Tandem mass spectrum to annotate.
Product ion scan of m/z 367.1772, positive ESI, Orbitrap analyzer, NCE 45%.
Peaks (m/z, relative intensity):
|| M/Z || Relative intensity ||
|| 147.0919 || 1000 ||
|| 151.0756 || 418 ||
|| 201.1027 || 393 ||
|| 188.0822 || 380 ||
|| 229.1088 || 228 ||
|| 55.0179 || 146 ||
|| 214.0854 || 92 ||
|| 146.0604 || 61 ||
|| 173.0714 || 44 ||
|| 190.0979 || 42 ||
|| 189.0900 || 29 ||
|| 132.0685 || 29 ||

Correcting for [M+H]+, the parent compound comes out at 367.1772 - 1.0073 = 366.1699 Da.
At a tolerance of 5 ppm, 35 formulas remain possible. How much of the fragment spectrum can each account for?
C17H23FN4O4 -1.1 ppm, 100%
C20H22N4O3 +2.0 ppm, 100%
C14H23N8O2P +4.8 ppm, 100%
Parsimony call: C20H22N4O3 (+2.0 ppm, RDBE 12) beats C17H23FN4O4, which covers the fragments equally but needs more heteroatom kinds.
Interpretation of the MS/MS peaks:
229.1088 C12H13N4O+, loss of C8H10O2
190.0979 C10H12N3O+, loss of C10H11NO2
188.0822 C10H10N3O+, loss of C10H13NO2
151.0756 C9H11O2+, loss of C11H12N4O
Spectrum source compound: COc1ccc(Cc2n[nH]c(Nc3cc(C)cc(C)c3)nc2=O)cc1OC, C20H22N4O3.
Isomers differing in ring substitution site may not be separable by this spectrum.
